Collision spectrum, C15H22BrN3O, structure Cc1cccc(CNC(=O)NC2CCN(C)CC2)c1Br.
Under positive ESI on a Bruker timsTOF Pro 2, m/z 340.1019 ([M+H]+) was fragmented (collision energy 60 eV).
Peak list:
{(70.064, 30)[C4H8N+] (77.039, 62)[C6H5+] (84.082, 54)[C5H10N+] (96.080, 40)[C6H10N+] (104.063, 46)[C8H8+] (113.110, 20)[C6H13N2+] (124.113, 36) (131.071, 20) (139.086, 59)[C7H11N2O+] (141.104, 100)[C7H13N2O+] (143.074, 57) (158.097, 96) (167.119, 20) (182.979, 86) (184.980, 26)}
